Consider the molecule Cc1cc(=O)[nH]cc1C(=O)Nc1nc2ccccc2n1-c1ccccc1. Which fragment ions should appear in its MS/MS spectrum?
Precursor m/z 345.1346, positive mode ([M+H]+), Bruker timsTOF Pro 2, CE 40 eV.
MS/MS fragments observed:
108.0451;3(C6H6NO+) 136.0401;55(C7H6NO2+) 210.1034;100(C13H12N3+) 328.1089;3(C20H14N3O2+)
CCS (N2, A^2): 181.9
